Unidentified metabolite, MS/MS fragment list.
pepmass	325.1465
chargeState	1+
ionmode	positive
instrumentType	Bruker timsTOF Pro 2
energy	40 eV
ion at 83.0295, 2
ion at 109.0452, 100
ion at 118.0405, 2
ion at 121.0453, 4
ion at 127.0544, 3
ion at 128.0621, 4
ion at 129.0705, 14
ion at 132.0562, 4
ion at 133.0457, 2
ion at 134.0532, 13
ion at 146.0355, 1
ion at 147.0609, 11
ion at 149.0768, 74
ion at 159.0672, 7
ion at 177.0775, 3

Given [M+H]+, one obtains M = 325.1465 - 1.0073 = 324.1392 Da.
Even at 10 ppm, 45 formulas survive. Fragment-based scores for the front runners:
C15H18F2N4O2 -1.7 ppm, 100%
C18H17FN4O +1.8 ppm, 100%
C18H25FS2 +3.2 ppm, 93%
C11H14F2N10 +6.6 ppm, 99%
C15H21FN4OS -8.6 ppm, 100%
C18H17FN4O and C15H18F2N4O2 explain the fragments about equally well. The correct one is C18H17FN4O (+1.8 ppm, RDBE 12).
Taking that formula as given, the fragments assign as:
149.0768 C10H10F+, loss of C8H8N4O
147.0609 C10H8F+, loss of C8H10N4O
134.0532 C9H7F+, loss of C9H11N4O
121.0453 C8H6F+, loss of C10H12N4O
109.0452 C7H6F+, loss of C11H12N4O; fluorobenzyl
Substructures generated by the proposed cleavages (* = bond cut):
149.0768 *C(c1ccc(F)cc1)C1CC1
147.0609 *C(c1ccc(F)cc1)C1CC1
109.0452 *C(*)c1ccc(F)cc1
Candidate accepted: CN(C(=O)c1nccn2ccnc12)C(c1ccc(F)cc1)C1CC1, C18H17FN4O.
